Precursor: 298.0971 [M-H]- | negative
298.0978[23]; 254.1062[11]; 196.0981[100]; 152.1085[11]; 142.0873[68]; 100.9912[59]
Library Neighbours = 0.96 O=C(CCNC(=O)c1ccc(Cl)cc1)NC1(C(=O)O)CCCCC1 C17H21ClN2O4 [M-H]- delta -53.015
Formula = C13H18ClN3O3
Fragments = 196.0981 C10H14NO3-; 142.0873 C7H12NO2-; 100.9912 C3H2ClN2-
Smiles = CC1CCC(C(=O)O)CN1C(=O)CCn1cc(Cl)cn1
Name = 1-[3-(4-chloro-1H-pyrazol-1-yl)propanoyl]-6-methylpiperidine-3-carboxylic acid
Instrument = Bruker timsTOF Pro 2
Collision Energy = 20 eV
Ccs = 169.2
